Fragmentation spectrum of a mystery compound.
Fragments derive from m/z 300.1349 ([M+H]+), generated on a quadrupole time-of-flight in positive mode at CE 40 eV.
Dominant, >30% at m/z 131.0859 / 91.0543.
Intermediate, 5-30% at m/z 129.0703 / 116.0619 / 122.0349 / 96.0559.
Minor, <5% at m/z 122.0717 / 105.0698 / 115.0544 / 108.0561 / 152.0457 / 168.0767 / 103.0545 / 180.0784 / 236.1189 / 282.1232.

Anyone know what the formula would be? C16H17N3O3
Q: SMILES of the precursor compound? Cc1ccccc1C1(C(=O)Nc2ccn(CC(=O)O)n2)CC1
